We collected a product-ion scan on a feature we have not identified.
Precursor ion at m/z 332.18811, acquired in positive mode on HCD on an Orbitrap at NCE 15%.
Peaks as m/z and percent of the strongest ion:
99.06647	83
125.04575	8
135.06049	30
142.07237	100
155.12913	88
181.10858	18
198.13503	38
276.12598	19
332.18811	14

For [M+H]+ the neutral molecule weighs 332.18811 - 1.0073 = 331.1808.
Formula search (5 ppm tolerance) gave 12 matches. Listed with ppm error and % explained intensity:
C17H22FN5O 0.0 ppm, 100%
C20H21N5 +3.4 ppm, 44%
C14H23F2N5O2 -3.5 ppm, 95%
Of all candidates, C17H22FN5O explains the product ions best (0.0 ppm, RDBE 9).
Breaking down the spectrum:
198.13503 C8H16N5O+, loss of C9H7F
155.12913 C7H15N4+, loss of C10H8FNO
142.07237 C4H8N5O+, loss of C13H15F
135.06049 C9H8F+, loss of C8H15N5O
99.06647 C3H7N4+, loss of C14H16FNO
Bond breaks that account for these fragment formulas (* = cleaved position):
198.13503 *NC(=O)NCc1ncnn1C(C)(C)C
155.12913 *NCc1ncnn1C(C)(C)C
142.07237 *NC(=O)NCc1ncnn1*
135.06049 *C1CCc2cc(F)ccc21
So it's CC(C)(C)n1ncnc1CNC(=O)NC1CCc2cc(F)ccc21, which fits C17H22FN5O.
